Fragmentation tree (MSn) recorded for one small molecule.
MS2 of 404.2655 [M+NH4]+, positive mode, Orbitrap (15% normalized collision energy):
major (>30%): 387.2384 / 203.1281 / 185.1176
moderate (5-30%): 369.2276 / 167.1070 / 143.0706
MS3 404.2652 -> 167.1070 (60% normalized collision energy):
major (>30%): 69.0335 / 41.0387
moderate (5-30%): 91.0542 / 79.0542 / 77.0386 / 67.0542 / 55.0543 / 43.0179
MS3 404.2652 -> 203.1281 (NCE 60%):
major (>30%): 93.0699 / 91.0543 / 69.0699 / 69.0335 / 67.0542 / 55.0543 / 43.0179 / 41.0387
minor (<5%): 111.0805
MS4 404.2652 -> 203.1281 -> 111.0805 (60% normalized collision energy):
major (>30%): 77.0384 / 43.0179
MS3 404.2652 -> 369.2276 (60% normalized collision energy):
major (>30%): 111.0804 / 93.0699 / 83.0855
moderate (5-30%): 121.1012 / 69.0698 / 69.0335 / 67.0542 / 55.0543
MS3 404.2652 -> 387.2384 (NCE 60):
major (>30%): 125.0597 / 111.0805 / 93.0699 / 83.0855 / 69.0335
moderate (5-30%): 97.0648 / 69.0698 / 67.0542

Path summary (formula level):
C20H38NO7+ -(C10H23NO5)-> C10H15O2+
C20H38NO7+ -(C10H19NO3)-> C10H19O4+ -(C3H8O3)-> C7H11O+
C20H38NO7+ -(H5NO)-> C20H33O6+
C20H38NO7+ -(H3N)-> C20H35O7+
What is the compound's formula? C20H34O7
What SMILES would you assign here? CC(O)CC1CCC(C(C)C(=O)OC(C)CC2CCC(C(C)C(=O)O)O2)O1
